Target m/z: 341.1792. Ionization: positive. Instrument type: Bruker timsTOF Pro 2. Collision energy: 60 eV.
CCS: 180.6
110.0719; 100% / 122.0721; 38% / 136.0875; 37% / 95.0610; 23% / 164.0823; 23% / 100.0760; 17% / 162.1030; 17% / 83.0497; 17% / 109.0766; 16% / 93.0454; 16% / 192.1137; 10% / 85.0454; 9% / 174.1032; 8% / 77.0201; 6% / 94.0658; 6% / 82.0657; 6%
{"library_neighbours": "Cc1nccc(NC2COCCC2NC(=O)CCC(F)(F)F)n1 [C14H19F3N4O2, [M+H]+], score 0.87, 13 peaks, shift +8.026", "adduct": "[M+H]+", "formula": "C16H22F2N4O2", "fragments": "164.0823 C8H10N3O+; 162.1030 C9H12N3+; 100.0760 C5H10NO+", "smiles": "Cc1nccc(NC2COCCC2NC(=O)CC2CC(F)(F)C2)n1"}
